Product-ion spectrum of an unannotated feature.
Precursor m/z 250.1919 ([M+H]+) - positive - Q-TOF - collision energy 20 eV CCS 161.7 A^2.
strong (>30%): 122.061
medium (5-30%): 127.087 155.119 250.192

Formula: C14H23N3O
Smiles: CCCN(C(=O)c1ccc(C)n1C)C1CCNC1
